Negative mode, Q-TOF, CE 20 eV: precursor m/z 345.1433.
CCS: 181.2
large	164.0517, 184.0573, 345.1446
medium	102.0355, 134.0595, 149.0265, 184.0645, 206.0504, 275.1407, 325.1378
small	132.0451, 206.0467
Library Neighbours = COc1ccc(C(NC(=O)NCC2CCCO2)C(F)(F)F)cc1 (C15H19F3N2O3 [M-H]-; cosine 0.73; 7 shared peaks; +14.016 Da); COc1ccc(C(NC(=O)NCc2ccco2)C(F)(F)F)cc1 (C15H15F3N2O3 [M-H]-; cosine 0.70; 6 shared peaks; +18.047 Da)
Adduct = [M-H]-
Formula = C16H21F3N2O3
Smiles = COc1ccc(C(NC(=O)NC2(C)CCOCC2)C(F)(F)F)cc1
Name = 1-(4-methyloxan-4-yl)-3-[2,2,2-trifluoro-1-(4-methoxyphenyl)ethyl]urea
